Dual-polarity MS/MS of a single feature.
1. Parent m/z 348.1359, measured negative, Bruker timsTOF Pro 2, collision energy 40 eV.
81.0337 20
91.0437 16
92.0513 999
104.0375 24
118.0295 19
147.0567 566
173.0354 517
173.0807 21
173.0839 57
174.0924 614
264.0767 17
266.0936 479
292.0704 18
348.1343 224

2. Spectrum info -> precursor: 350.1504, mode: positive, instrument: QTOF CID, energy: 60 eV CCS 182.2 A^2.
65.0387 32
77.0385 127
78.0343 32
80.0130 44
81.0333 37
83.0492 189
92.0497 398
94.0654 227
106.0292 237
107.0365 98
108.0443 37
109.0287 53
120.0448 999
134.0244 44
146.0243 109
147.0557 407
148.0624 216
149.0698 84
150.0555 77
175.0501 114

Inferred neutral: 349.1432 from 348.1359 as [M-H]-, 349.1431 from 350.1504 as [M+H]+
1. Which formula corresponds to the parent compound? C20H19N3O3
2. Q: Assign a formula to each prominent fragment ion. from the [M+H]+ precursor, 148.0624 C8H8N2O+; 147.0557 C8H7N2O+; 120.0448 C7H6NO+; 94.0654 C6H8N+; 92.0497 C6H6N+
3. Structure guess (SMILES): c1(NC(=O)c2ccc(NC(=O)C3CC3C)cc2)ccc2oc(C)nc2c1
